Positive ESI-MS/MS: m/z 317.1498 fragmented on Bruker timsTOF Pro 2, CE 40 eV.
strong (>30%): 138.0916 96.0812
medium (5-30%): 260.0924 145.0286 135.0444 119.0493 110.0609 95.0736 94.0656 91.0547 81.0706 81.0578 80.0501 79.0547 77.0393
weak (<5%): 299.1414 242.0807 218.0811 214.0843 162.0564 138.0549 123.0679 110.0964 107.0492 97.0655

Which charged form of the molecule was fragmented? [M+H]+. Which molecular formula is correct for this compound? C17H20N2O4. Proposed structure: c1cc(CC(=O)NC(CC)c2c(C)noc2C)ccc1C(=O)O.
